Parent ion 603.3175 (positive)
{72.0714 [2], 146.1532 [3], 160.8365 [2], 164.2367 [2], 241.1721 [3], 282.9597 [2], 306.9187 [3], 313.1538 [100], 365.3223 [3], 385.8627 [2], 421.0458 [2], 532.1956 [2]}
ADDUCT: [2M+Na]+
FORMULA: C16H22N2O3
SMILES: COC(=O)C(Cc1ccccc1)NC(=O)C1CCCN1C
INSTRUMENT: Bruker timsTOF Pro 2
COLLISION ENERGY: 60 eV
CCS: 246.2
